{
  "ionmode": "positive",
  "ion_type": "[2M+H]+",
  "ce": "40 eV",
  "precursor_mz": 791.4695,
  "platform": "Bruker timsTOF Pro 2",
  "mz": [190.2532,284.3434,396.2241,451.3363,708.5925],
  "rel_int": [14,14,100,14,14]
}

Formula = C22H29N5O2
